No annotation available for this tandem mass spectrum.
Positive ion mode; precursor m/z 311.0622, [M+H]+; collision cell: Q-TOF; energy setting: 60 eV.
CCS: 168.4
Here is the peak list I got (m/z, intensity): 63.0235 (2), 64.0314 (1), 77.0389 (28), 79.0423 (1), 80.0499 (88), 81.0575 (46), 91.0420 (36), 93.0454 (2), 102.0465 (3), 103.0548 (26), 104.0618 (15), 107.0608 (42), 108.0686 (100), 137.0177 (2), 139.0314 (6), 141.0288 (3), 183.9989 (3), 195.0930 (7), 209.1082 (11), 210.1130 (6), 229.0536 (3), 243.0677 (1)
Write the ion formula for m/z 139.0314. C8H8Cl+
Anyone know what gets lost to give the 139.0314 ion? C6H8N2O2S
Key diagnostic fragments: 77.0389 = phenyl
Anyone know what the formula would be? C14H15ClN2O2S
Q: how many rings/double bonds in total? 8
Substructures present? aniline nitrogen; sulfonamide; benzene ring; pyridine; aryl chloride
What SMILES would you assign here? Cc1cc(S(=O)(=O)Nc2ncccc2C)c(C)cc1Cl
Name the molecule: 4-chloro-2,5-dimethyl-N-(3-methylpyridin-2-yl)benzene-1-sulfonamide
